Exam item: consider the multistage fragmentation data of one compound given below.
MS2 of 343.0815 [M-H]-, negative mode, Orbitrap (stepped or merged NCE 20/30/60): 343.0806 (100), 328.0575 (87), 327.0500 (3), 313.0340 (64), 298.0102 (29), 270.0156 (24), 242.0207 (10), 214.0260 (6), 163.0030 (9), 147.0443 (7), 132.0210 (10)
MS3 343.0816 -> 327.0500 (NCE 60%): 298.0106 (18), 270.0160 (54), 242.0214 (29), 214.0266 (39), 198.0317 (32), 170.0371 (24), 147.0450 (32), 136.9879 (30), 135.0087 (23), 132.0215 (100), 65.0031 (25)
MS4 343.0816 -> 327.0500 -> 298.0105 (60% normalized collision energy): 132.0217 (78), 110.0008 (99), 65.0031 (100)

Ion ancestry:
C18H15O7- -(CH4)-> C17H11O7- -(C2H5)-> C15H6O7-
1. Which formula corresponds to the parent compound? C18H16O7
2. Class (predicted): Flavonoids / O-methylated flavonoids
3. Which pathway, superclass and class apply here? Shikimates and Phenylpropanoids; Flavonoids
4. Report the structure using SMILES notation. c1c(O)c(OC)c(O)c2c(=O)cc(-c3ccc(OC)c(OC)c3)oc12
5. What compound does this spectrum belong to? Eupatilin
